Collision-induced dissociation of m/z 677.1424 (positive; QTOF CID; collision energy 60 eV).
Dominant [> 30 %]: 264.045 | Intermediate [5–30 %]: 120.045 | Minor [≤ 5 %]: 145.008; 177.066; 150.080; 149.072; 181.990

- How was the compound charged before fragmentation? [2M+H]+
- Molecular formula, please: C13H14N4O5S
- Which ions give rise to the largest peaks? 145.008 C4H5N2O2S+; 120.045 C7H6NO+
- Deduced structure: Cn1cnc(S(=O)(=O)Nc2ccc(C(=O)NCC(=O)O)cc2)c1
- Give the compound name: 2-{[4-(1-methyl-1H-imidazole-4-sulfonamido)phenyl]formamido}acetic acid
